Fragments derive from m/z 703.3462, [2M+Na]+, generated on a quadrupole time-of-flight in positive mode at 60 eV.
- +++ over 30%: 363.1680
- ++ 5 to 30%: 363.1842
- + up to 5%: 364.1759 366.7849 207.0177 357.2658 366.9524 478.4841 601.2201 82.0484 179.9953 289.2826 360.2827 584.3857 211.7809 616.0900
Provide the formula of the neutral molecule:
C20H24N2O3
What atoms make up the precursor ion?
C40H48N4NaO6+
Ring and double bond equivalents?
10
Assigned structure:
O=C(Cc1cccc(O)c1)NCC1CN(Cc2ccccc2)CCO1
